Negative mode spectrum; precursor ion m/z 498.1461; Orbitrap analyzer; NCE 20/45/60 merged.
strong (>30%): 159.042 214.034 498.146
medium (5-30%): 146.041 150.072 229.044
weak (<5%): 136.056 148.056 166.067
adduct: [M-H]-
formula: C23H25F4N3O3S
fragments: 214.034 C9H9FNO2S-; 159.042 C8H6F3-; 150.072 C9H9FN-; 148.056 C9H7FN-
class: Amino acids, peptides, and analogues
smiles: O=C(C(Cc1cccc(C(F)(F)F)c1)NS(=O)(=O)c1cc(F)c2c(c1)CCNC2)N1CCCC1
name: PFI-2
